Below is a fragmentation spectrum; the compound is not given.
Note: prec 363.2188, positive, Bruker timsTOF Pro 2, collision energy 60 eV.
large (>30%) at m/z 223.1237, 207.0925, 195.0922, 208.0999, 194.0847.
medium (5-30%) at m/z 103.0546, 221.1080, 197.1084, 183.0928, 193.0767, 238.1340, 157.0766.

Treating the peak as [M+H]+ leaves a neutral of 363.2188 - 1.0073 = 362.2115 Da.
We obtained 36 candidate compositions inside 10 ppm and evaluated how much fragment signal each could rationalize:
C22H26N4O +2.4 ppm, 100%
C12H24F2N10O +3.5 ppm, 66%
C15H23FN10 +6.6 ppm, 78%
Consensus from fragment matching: C22H26N4O (+2.4 ppm error, RDBE 12).
Peak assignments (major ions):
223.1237 C15H15N2+, loss of C7H12N2O
221.1080 C15H13N2+, loss of C7H14N2O
208.0999 C14H12N2+, loss of C8H15N2O
207.0925 C14H11N2+, loss of C8H16N2O
197.1084 C13H13N2+, loss of C9H14N2O
195.0922 C13H11N2+, loss of C9H16N2O
194.0847 C13H10N2+, loss of C9H17N2O
193.0767 C13H9N2+, loss of C9H18N2O
183.0928 C12H11N2+, loss of C10H16N2O
Here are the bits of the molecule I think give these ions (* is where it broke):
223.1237 *CCC(CC*)c1nccc(-c2ccccc2)n1
221.1080 *CCC(CC*)c1nccc(-c2ccccc2)n1
Annotation: O=C(NC1CC=CCC1)N1CCC(c2nccc(-c3ccccc3)n2)CC1, C22H26N4O
